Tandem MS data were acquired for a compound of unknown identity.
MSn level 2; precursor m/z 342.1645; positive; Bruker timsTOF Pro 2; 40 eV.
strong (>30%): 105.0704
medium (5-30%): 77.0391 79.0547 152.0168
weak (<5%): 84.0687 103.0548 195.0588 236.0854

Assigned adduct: [M+H]+. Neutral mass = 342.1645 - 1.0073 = 341.1572 Da.
Formula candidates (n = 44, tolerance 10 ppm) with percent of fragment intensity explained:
C14H18F3N7 -1.0 ppm, 100%
C19H23N3OS +3.0 ppm, 100%
C16H21F2N3O3 +6.2 ppm, 100%
C16H27N3OS2 -6.8 ppm, 100%
C12H20FN9S +7.6 ppm, 100%
The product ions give C19H23N3OS and C14H18F3N7 the same support; formula: C19H23N3OS (+3.0 ppm, RDBE 10).
Interpretation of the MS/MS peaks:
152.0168 C7H6NOS+, loss of C12H18N2
105.0704 C8H9+, loss of C11H15N3OS
103.0548 C8H7+, loss of C11H17N3OS
79.0547 C6H7+, loss of C13H17N3OS
77.0391 C6H5+, loss of C13H19N3OS; phenyl
Result: 1-(2-cyclopropyl-1,3-thiazole-4-carbonyl)-4-[(2-methylphenyl)methyl]piperazine | C19H23N3OS | Cc1ccccc1CN1CCN(C(=O)c2csc(C3CC3)n2)CC1
